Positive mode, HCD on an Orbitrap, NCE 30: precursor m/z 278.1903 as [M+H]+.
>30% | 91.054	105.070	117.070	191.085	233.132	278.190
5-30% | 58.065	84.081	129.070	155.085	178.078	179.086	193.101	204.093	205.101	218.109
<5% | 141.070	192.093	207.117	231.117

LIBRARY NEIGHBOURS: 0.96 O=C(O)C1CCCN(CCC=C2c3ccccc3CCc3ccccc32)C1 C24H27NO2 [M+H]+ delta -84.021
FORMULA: C20H23N
PRECURSOR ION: C20H24N+
FRAGMENTS: 233.132 C18H17+, 191.085 C15H11+, 117.070 C9H9+, 105.070 C8H9+, 91.054 C7H7+
DIAGNOSTIC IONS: 91.054 = benzyl/tropylium, 58.065 = dimethyliminium
CLASS: Dibenzocycloheptenes
NAME: amitriptyline
SMILES: CN(C)CCC=C1c2ccccc2CCc2ccccc21
